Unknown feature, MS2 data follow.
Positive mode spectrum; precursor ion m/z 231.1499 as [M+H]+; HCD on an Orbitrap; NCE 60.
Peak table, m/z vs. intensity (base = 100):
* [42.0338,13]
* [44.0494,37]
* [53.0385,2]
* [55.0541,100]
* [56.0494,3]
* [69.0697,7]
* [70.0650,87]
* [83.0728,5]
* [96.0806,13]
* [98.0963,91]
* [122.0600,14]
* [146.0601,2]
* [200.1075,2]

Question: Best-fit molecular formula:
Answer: C14H18N2O
Question: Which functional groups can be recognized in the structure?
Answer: phenol, tertiary amine, benzene ring, indole, piperidine
Question: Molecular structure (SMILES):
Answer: CN1CCC(c2c[nH]c3ccc(O)cc23)CC1
